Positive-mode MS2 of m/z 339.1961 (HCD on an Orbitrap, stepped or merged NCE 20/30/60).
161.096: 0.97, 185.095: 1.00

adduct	[M+H-2H2O]+
neutral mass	374.2093
formula	C22H30O5
name	methylprednisolone
smiles	C(=O)(CO)C1(O)CCC2C3CC(C)C4=CC(=O)C=CC4(C)C3C(O)CC21C
